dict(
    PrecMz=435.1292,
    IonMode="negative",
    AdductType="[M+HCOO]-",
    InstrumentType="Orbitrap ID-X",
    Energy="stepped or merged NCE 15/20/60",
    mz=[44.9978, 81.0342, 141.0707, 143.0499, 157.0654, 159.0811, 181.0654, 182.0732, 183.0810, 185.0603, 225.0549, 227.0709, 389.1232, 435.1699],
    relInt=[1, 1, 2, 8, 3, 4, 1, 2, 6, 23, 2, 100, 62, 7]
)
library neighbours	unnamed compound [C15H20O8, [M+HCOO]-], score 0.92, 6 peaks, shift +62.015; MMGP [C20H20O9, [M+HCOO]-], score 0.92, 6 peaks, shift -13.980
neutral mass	390.1315
candidate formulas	C20H22O8 (-1.2 ppm), C11H24F2N6O3S2 (-2.4 ppm), C19H25F3OS2 (+2.8 ppm), C21H26O3S2 (-3.4 ppm), C14H18ClF3N8 (+3.8 ppm); 75 CHNOPSFCl formulas within 5 ppm
formula	C20H22O8
precursor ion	C21H23O10-
class	Stilbene glycosides
name	Resveratrol 3-Glucoside
smiles	OCC1OC(Oc2cc(O)cc(C=Cc3ccc(O)cc3)c2)C(O)C(O)C1O
reported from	Vitis vinifera, Picea sitchensis, Picea obovata, Picea koraiensis, among others
